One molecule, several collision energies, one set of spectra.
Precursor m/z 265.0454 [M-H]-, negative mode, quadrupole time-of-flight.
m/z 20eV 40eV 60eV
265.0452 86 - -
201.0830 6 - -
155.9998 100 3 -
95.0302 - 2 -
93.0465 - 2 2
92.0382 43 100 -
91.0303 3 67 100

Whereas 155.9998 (C5H4N2O2S-) is the most intense fragment under gentle conditions, 91.0303 (C5H3N2-) prevails under harsh ones.
Fragment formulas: 155.9998 C5H4N2O2S-; 92.0382 C5H4N2-; 91.0303 C5H3N2-
Neutral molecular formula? C12H11FN2O2S
What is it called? 1-(4-fluorophenyl)-N-(pyridin-3-yl)methanesulfonamide
Write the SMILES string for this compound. O=S(=O)(Cc1ccc(F)cc1)Nc1cccnc1
